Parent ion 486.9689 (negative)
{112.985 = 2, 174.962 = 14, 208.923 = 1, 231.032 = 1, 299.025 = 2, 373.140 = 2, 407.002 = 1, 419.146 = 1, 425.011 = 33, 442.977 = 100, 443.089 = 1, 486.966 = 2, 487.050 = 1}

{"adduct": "[M-H]-", "formula": "C19H15Cl3N2O5S", "fragments": "174.962 C6H4ClO2S-", "groups": "carboxylic acid, aniline nitrogen, sulfonamide, benzene ring, piperazine, furan, aryl chloride", "smiles": "O=C(O)c1cc2c(Cl)c(N3CCN(S(=O)(=O)c4c(Cl)cccc4Cl)CC3)ccc2o1", "name": "Vonafexor", "instrument": "Orbitrap ID-X", "collision_energy": "NCE 20%"}
